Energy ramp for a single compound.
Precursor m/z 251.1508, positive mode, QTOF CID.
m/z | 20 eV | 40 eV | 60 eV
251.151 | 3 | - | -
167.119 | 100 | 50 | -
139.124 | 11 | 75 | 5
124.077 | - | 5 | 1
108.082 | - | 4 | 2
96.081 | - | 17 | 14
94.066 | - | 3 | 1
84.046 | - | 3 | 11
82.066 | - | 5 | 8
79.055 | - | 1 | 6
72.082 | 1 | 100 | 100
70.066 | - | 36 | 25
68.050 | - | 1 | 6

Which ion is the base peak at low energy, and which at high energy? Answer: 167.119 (C9H15N2O+) and 72.082 (C4H10N+), respectively.
- Give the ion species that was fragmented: [M+H]+
- Formula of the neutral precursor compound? C12H18N4O2
- Best-matching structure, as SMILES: C=CCN1CCC(N(C)Cc2nnc(C)o2)C1=O
- Identity: 3-{methyl[(5-methyl-1,3,4-oxadiazol-2-yl)methyl]amino}-1-(prop-2-en-1-yl)pyrrolidin-2-one
